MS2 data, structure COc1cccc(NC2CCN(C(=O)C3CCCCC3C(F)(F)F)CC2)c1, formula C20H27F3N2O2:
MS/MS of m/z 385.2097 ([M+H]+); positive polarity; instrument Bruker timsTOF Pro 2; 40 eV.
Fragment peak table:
| m/z | rel. int. |
|---|---|
| 67.0540 | 2 |
| 84.0808 | 100 |
| 109.0471 | 4 |
| 111.0608 | 15 |
| 124.0761 | 16 |
| 131.0672 | 63 |
| 136.0762 | 8 |
| 151.0735 | 64 |
| 179.0681 | 9 |
| 188.0884 | 9 |
| 208.0948 | 4 |
| 242.1356 | 21 |
| 262.1414 | 32 |
CCS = 187.1
